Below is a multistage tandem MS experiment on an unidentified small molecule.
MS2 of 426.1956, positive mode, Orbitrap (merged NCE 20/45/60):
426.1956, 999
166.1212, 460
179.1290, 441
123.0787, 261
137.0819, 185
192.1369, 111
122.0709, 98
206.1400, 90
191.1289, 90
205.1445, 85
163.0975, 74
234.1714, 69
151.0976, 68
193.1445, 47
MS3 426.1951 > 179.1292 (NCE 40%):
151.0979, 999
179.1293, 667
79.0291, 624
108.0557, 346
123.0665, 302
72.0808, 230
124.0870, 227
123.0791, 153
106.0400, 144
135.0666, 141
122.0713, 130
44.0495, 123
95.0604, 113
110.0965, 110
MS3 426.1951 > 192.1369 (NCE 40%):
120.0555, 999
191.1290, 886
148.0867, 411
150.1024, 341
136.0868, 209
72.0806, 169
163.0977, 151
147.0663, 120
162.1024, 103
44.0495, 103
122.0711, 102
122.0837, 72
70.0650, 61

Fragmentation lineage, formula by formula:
C22H28N5O2S+ -(C13H13NO2S)-> C9H15N4+
C22H28N5O2S+ -(C12H12NO2S)-> C10H16N4+
Adduct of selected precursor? [M+H]+. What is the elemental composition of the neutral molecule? C22H27N5O2S. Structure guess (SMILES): CCN(CC)c1ccc(N2CCN(S(=O)(=O)c3ccc4ccccc4c3)CC2)nn1.
